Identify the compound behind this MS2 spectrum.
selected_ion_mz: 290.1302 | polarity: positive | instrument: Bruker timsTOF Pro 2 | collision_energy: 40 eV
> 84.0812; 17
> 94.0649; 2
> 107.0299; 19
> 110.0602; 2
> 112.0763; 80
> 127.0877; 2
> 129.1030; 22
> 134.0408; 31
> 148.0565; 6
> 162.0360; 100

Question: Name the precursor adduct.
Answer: [M+H]+
Question: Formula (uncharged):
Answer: C15H16FN3O2
Question: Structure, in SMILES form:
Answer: NC(=O)C1CCN(C(=O)c2cc3c(F)cccc3[nH]2)CC1
